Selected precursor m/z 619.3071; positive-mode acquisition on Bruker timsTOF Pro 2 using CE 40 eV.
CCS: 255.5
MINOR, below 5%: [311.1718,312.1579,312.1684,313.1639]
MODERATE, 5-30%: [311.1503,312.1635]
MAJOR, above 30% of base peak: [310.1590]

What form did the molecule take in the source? [2M+H]+. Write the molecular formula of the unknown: C15H23N3O2S.
